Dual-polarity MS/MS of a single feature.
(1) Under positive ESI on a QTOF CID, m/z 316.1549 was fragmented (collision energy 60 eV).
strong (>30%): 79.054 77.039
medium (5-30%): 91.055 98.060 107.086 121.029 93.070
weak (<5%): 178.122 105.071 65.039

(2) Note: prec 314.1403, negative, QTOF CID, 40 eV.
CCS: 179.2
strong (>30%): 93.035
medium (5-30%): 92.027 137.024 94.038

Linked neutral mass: 315.1476 from 316.1549 as [M+H]+; 315.1476 from 314.1403 as [M-H]-
{"formula": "C18H21NO4", "fragments": "from the [M-H]- precursor, 137.024 C7H5O3-, 93.035 C6H5O-, 92.027 C6H4O-", "smiles": "O=C(O)c1ccc(OCCNC(=O)C2CC3CC2C2CC32)cc1", "name": "4-[2-({tricyclo[3.2.1.0,2,4]octan-6-yl}formamido)ethoxy]benzoic acid"}
